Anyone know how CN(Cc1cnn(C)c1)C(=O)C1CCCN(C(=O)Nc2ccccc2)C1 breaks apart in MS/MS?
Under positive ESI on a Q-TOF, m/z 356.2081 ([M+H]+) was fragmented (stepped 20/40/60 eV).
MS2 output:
84.082 2
95.061 100
143.119 7
169.098 10
219.161 4
237.172 2
263.151 3
356.209 3
CCS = 189.0
